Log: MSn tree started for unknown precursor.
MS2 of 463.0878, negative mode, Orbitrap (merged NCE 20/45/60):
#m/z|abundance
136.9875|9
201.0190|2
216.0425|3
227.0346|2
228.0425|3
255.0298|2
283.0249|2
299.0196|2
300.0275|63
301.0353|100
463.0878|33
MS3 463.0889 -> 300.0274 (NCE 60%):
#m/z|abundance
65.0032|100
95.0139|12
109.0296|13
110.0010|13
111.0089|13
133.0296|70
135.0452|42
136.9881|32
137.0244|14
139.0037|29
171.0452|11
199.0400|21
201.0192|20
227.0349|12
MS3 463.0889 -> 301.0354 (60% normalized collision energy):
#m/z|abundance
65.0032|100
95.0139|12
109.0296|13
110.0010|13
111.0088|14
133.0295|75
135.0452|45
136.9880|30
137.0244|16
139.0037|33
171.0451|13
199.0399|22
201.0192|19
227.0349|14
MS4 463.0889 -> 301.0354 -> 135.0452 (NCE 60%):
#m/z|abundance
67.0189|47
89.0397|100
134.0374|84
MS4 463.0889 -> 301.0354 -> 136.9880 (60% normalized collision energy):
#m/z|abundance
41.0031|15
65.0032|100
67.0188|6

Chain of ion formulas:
C21H19O12- -(C6H11O5)-> C15H8O7-
C21H19O12- -(C6H10O5)-> C15H9O7- -(C7H2O5)-> C8H7O2-
1. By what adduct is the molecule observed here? [M-H]-
2. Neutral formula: C21H20O12
3. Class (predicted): Phenylpropanoids and polyketides > Flavonoids
4. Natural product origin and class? Shikimates and Phenylpropanoids; Flavonoids; Flavones
5. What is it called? 6-Hydroxyluteolin 7-glucoside
6. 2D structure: O=c1cc(-c2ccc(O)c(O)c2)oc2cc(OC3OC(CO)C(O)C(O)C3O)c(O)c(O)c12
7. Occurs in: Globularia alypum, Salvia rosmarinus, Salvia officinalis
